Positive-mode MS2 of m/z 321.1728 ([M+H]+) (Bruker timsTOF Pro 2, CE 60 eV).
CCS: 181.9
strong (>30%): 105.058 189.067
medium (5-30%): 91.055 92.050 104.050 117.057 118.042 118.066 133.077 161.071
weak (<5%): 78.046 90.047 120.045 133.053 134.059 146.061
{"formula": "C16H21FN4O2", "smiles": "CNCC1CC(F)CN1C(=O)c1ccc(N2CCNC2=O)cc1"}
